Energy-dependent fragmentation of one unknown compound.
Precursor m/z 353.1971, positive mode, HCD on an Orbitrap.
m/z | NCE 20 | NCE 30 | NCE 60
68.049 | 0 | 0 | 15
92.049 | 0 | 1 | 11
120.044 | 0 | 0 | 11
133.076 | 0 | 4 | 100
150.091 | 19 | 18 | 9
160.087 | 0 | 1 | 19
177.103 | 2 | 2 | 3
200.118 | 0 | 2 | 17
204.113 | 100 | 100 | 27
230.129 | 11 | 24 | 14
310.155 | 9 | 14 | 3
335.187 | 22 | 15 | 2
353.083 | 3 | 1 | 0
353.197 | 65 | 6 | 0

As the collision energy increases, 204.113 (C11H14N3O+) gives way to 133.076 (C8H9N2+) as the dominant ion.
Question: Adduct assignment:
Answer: [M+H]+
Question: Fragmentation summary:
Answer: 335.187 C20H23N4O+, 310.155 C18H20N3O2+, 230.129 C13H16N3O+, 204.113 C11H14N3O+, 200.118 C12H14N3+, 160.087 C9H10N3+, 150.091 C9H12NO+, 133.076 C8H9N2+
Question: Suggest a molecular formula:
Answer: C20H24N4O2
Question: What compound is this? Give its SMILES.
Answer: COc1ccccc1N1CCN(C(=O)c2cc(C)nc(C3CC3)n2)CC1
